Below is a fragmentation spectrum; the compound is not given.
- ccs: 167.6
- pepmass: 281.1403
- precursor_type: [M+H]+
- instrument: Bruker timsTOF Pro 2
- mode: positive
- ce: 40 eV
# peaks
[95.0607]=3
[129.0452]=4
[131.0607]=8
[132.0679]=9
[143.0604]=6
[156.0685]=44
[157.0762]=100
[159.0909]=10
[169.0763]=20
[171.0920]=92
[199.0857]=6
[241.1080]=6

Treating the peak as [M+H]+ leaves a neutral of 281.1403 - 1.0073 = 280.1330 Da.
Mass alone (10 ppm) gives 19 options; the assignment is C16H16N4O, error +2.2 ppm, RDBE 11.
So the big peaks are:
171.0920 C11H11N2+, loss of C5H6N2O
169.0763 C11H9N2+, loss of C5H8N2O
159.0909 C10H11N2+, loss of C6H6N2O
157.0762 C10H9N2+, loss of C6H8N2O
156.0685 C10H8N2+, loss of C6H9N2O
Interpreted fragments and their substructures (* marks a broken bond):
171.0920 *Cn1c(C2CC2)nc2ccccc21
169.0763 *Cn1c(C2CC2)nc2ccccc21
159.0909 *n1c(C2CC2)nc2ccccc21
157.0762 *n1c(C2CC2)nc2ccccc21
Candidate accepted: c1ccc2c(c1)nc(C1CC1)n2Cc1nc(C2CC2)no1, C16H16N4O.
